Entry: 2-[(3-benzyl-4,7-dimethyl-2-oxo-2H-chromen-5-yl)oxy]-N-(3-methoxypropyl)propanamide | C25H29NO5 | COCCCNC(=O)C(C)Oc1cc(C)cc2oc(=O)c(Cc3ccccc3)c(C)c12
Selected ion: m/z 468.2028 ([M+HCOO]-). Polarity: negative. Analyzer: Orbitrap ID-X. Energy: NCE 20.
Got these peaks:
mid-size peaks: m/z 279.1027, 422.1974
big peaks: m/z 44.9980, 288.1029, 350.1760
